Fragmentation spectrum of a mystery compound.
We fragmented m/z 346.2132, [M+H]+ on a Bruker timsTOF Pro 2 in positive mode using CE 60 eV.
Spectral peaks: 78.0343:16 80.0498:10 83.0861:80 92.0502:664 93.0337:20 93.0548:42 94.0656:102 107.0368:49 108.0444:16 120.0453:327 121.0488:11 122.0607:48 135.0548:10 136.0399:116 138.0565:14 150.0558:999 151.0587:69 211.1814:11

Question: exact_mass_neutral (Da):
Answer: 345.2052
Question: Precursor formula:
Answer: C19H28N3O3+
Question: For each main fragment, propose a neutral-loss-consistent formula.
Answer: 150.0558 C8H8NO2+, 136.0399 C7H6NO2+, 120.0453 C7H6NO+, 94.0656 C6H8N+, 92.0502 C6H6N+
Question: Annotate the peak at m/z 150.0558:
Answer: C8H8NO2+
Question: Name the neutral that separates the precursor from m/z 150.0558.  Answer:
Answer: C11H20N2O
Question: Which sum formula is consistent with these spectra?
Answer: C19H27N3O3
Question: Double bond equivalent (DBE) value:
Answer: 8
Question: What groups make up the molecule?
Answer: amide; methoxy; pyridine; piperazine
Question: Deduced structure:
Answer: COc1nc(C)ccc1C(=O)N1CCN(C(=O)C2CCCCC2)CC1
